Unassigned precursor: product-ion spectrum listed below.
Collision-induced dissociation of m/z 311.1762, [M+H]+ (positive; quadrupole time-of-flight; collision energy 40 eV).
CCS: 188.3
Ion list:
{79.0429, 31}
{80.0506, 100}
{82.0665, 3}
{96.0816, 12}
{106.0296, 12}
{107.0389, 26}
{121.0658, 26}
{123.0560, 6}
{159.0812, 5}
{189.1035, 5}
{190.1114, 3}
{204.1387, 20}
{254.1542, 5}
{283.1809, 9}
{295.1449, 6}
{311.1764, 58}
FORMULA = C19H22N2O2
SMILES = COc1ccc(CC2CCN(C(=O)c3ccncc3)CC2)cc1
